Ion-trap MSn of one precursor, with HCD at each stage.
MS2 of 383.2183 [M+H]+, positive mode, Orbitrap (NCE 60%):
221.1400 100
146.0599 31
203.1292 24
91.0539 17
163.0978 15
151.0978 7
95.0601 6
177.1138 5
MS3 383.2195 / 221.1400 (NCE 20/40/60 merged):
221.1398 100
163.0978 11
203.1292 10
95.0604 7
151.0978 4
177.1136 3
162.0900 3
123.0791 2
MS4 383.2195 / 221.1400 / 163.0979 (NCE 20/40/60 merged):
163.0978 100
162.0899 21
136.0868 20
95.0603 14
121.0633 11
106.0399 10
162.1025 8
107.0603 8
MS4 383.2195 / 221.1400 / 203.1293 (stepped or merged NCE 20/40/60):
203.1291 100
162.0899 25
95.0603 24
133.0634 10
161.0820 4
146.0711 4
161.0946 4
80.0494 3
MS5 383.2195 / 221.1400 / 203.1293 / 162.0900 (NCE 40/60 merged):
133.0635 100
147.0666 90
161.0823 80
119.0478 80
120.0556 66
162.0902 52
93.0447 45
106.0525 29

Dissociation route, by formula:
C20H27N6O2+, minus C9H10N2O gives C11H17N4O+, minus C3H6O gives C8H11N4+
C20H27N6O2+, minus C9H10N2O gives C11H17N4O+, minus H2O gives C11H15N4+, minus C3H5 gives C8H10N4+
Proposed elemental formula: C20H26N6O2
Structure, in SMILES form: COc1ccc(CNCC2CC(O)CN2c2cc(N(C)C)ncn2)cc1C#N
